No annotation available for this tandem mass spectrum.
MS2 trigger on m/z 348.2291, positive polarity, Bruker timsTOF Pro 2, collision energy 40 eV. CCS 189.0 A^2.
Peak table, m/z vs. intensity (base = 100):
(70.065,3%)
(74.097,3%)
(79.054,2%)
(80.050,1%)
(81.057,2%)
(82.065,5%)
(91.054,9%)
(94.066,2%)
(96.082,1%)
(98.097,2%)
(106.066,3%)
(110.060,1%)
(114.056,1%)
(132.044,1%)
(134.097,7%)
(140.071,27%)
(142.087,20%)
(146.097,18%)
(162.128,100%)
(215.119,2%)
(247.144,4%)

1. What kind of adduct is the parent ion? [M+H]+
2. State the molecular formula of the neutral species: C19H29N3O3
3. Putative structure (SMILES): CCN(CC)C(C(=O)NC1CCN(C(=O)OC)CC1)c1ccccc1
